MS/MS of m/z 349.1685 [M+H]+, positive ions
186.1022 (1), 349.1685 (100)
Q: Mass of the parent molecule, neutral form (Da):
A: 348.1620
Q: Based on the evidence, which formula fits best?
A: C17H24N4O2S
Q: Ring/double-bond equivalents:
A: 8
Q: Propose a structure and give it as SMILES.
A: CCCCS(=O)(=O)NCCn1nc(-c2ccccn2)cc1C1CC1
Q: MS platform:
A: Orbitrap ID-X
Q: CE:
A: 20% (normalized)
